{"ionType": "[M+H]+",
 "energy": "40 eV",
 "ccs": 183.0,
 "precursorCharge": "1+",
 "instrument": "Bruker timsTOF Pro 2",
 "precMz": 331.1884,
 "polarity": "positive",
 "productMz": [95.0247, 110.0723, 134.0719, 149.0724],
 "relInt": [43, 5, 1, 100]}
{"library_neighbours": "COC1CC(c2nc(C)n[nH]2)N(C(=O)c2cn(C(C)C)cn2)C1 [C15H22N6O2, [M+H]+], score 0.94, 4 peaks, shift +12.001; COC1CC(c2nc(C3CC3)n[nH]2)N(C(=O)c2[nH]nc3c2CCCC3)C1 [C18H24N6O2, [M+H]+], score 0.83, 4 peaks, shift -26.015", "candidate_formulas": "C16H22N6O2 (+2.1 ppm), C16H30N2OS2 (+3.5 ppm), C18H28F2OS (-5.4 ppm), C11H20F2N10 (-8.9 ppm); 37 CHNOPSFCl formulas within 10 ppm", "formula": "C16H22N6O2", "fragments": "149.0724 C8H9N2O+, 110.0723 C5H8N3+, 95.0247 C4H3N2O+", "smiles": "COC1CC(c2nc(C)n[nH]2)N(C(=O)c2cnn(C3CCC3)c2)C1"}
